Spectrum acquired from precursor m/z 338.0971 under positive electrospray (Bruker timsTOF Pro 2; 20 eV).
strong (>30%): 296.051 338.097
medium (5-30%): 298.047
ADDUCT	[M+Na]+
CANDIDATE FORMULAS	C15H16F3NO3 (-1.1 ppm), C13H21N3O2S2 (+1.1 ppm), C12H23ClFNO3S (+2.4 ppm), C12H26ClNO2S2 (-4.7 ppm); 48 CHNOPSFCl formulas within 10 ppm
FORMULA	C13H21N3O2S2
NEUTRAL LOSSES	C3H6 (propene) to 296.051
SMILES	CC(C)Oc1nnc(SCC(=O)N2CCCCCC2)s1
